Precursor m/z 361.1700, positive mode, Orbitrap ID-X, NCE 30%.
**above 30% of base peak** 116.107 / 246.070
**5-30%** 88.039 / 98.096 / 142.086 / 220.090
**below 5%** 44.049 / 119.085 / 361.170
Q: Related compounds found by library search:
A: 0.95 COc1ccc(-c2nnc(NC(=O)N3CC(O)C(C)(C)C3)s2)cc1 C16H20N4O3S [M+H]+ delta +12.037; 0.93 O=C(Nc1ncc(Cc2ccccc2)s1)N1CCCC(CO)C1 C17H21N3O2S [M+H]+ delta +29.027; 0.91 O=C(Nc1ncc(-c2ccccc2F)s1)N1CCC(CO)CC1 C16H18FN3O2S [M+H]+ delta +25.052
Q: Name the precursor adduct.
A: [M+H]+
Q: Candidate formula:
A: C18H24N4O2S
Q: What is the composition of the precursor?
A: C18H25N4O2S+
Q: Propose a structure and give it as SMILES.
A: C(C)(C)(c1ccccc1)c1nnc(NC(=O)N2CCCC(CO)C2)s1
